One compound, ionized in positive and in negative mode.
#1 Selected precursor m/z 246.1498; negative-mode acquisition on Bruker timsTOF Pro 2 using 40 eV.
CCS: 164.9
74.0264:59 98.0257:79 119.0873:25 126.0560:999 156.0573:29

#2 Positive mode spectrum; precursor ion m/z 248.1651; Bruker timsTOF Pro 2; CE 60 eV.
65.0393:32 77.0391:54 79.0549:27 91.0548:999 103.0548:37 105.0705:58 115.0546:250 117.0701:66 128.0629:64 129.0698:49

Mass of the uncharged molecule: 247.1571 from 246.1498 as [M-H]-; 247.1578 from 248.1651 as [M+H]+.
Give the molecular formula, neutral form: C15H21NO2. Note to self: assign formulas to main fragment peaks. from the [M+H]+ precursor, 128.0629 C10H8+; 117.0701 C9H9+; 115.0546 C9H7+; 105.0705 C8H9+; 91.0548 C7H7+. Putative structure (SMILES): CCC(c1ccccc1)C1CCCN1CC(=O)O.
